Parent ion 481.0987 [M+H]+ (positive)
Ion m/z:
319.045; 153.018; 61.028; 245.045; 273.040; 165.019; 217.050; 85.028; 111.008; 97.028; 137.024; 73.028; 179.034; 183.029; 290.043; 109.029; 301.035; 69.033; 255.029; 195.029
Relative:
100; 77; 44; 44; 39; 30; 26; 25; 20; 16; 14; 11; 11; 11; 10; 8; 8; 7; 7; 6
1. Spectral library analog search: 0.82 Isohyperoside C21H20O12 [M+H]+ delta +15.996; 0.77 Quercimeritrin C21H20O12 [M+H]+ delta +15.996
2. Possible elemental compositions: C21H20O13 (+2.2 ppm), C26H13F5N2O2 (+3.6 ppm), C16H20ClF3N8S2 (+4.4 ppm); 245 CHNOPSFCl formulas within 5 ppm
3. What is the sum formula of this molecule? C21H20O13
4. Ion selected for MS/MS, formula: C21H21O13+
5. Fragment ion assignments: 319.045 C15H11O8+; 273.040 C14H9O6+; 165.019 C8H5O4+; 153.018 C7H5O4+; 111.008 C5H3O3+; 97.028 C5H5O2+; 85.028 C4H5O2+; 61.028 C2H5O2+
6. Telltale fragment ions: 153.018 = flavonoid A-ring RDA ion (1,3A+)
7. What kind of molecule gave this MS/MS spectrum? Flavonoids / Flavonoid glycosides
8. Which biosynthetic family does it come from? Shikimates and Phenylpropanoids; Flavonoids; Flavonols
9. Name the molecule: myricetin-3-O-hexoside
10. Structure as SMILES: Oc1c(O)cc(-c2oc3cc(O)cc(O)c3c(=O)c2OC2OC(CO)C(O)C(O)C2O)cc1O
11. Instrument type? Orbitrap ID-X
12. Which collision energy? NCE 60%
